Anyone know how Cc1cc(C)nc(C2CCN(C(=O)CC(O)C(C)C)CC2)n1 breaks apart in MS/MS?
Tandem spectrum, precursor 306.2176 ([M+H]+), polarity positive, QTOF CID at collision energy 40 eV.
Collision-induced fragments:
69.0704:34 97.0759:49 135.0922:61 146.0843:64 147.0921:78 149.1077:65 159.0925:29 160.1000:115 173.1078:34 175.1238:999 190.1349:258 192.1503:592 218.1295:136 288.2076:22
Collision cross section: 179.5
